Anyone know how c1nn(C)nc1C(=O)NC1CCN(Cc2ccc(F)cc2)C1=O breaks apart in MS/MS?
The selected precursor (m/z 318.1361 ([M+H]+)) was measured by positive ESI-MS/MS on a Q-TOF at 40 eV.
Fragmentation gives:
dominant (>30%): m/z 109.045 [C7H6F+]
intermediate (5-30%): m/z 110.035 [C4H4N3O+]
minor (<5%): m/z 83.029
Collision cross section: 174.9
